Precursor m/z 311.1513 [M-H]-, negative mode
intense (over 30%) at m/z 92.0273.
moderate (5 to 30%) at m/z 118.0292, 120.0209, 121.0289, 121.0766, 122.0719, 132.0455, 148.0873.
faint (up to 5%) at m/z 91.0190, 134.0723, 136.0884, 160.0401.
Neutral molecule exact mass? 312.1586
Suggest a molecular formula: C17H20N4O2
Determine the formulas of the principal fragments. 132.0455 C8H6NO-; 122.0719 C6H8N3-; 118.0292 C7H4NO-
Which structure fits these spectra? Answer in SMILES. c1(O)ccc(C(=O)N2CCN(c3ncc(C)c(C)n3)CC2)cc1
Common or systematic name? 4-[4-(4,5-dimethylpyrimidin-2-yl)piperazine-1-carbonyl]phenol
MS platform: Bruker timsTOF Pro 2
Energy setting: 60 eV
Collision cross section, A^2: 188.0
